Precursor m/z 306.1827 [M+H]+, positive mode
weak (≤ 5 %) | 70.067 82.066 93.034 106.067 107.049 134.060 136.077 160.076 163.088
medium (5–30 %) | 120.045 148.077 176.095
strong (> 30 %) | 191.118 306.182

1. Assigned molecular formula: C16H23N3O3
2. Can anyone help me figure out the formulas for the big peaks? 191.118 C11H15N2O+; 176.095 C10H12N2O+; 148.077 C9H10NO+
3. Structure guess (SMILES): O=C(CN1CCN(c2ccccc2O)CC1)N1CCOCC1
4. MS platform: Bruker timsTOF Pro 2
5. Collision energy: stepped 20/40/60 eV
